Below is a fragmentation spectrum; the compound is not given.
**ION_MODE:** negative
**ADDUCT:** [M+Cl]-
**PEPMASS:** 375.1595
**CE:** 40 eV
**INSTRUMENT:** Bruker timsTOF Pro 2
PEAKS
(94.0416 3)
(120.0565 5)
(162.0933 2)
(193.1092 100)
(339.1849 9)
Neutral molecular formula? C19H24N4O2. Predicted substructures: amide, benzene ring, pyrimidine. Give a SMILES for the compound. Cc1ccccc1CCC(=O)NC1CCOCC1Nc1ccncn1. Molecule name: 3-(2-methylphenyl)-N-[(3S,4S)-3-[(pyrimidin-4-yl)amino]oxan-4-yl]propanamide.
